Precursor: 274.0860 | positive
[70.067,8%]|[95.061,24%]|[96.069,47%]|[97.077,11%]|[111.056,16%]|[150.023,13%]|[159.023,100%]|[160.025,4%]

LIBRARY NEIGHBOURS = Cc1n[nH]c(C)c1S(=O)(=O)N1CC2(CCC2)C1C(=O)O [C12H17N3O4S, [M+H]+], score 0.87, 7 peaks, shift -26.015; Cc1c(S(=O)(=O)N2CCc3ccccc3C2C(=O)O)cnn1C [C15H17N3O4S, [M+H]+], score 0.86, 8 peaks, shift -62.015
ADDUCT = [M+H]+
CANDIDATE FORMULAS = C10H21ClFNS2 (-0.3 ppm), C10H15N3O4S (+1.5 ppm), C11H8FN7O (+4.7 ppm), C15H12FNO3 (-5.1 ppm); 36 CHNOPSFCl formulas within 10 ppm
FORMULA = C10H15N3O4S
FRAGMENTS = 159.023 C5H7N2O2S+, 96.069 C5H8N2+, 95.061 C5H7N2+
GROUPS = carboxylic acid; sulfonamide; pyrrolidine; pyrazole
SMILES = Cc1c(S(=O)(=O)N2CCCC2C(=O)O)cnn1C
INSTRUMENT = Bruker timsTOF Pro 2
COLLISION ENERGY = 40 eV
CCS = 157.5
